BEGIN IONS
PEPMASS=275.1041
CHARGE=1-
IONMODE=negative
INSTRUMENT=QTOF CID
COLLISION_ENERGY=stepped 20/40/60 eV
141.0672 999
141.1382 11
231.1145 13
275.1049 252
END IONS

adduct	[M-H]-
formula	C14H16N2O4
smiles	CC(C)(C)c1noc(=O)n1Cc1cccc(C(=O)O)c1
